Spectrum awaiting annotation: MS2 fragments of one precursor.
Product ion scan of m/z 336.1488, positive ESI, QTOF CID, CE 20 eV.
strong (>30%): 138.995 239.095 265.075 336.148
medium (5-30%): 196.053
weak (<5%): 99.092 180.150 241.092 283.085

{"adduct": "[M+H]+", "formula": "C17H22ClN3O2", "smiles": "C=C(C)CNC(=O)N1CCCN(C(=O)c2ccc(Cl)cc2)CC1"}
